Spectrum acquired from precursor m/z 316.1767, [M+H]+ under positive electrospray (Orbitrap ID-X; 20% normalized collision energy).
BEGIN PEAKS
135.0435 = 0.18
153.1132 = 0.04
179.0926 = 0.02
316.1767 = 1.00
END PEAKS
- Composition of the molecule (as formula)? C16H21N5O2
- Main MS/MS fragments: 153.1132 C7H13N4+, 135.0435 C8H7O2+
- Give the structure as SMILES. COc1ccc(C(=O)Nc2cnc(N(C)C)nc2N(C)C)cc1
